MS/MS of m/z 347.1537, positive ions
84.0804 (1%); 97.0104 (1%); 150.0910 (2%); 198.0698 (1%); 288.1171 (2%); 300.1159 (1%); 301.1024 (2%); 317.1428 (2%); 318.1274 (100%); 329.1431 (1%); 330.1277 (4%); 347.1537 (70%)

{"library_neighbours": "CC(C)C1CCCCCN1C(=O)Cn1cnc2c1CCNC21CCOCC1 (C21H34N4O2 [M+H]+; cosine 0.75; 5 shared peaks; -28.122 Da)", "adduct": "[M+H]+", "neutral_mass": "346.1463", "candidate_formulas": "C11H21F3N4O5 (+0.1 ppm), C17H22N4O2S (+0.2 ppm), C13H25ClF2N2O4 (-1.9 ppm), C14H20F6N2O (-4.5 ppm); 35 CHNOPSFCl formulas within 5 ppm", "formula": "C17H22N4O2S", "neutral_losses": "H3N (ammonia) to 330.1277", "groups": "amide; tertiary amine; thiophene; imidazole", "smiles": "O=C(CN1CCc2[nH]cnc2C12CCOCC2)NCc1cccs1", "instrument": "Orbitrap ID-X", "collision_energy": "NCE 20"}
